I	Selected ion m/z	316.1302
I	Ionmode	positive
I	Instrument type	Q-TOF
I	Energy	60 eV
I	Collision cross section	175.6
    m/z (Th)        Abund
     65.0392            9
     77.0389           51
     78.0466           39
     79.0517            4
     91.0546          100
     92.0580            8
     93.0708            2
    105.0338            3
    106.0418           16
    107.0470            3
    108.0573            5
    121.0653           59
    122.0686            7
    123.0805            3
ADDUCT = [M+H]+
FORMULA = C16H17N3O4
SMILES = Cc1occc1-c1nnc(NCc2cc(OC)ccc2OC)o1
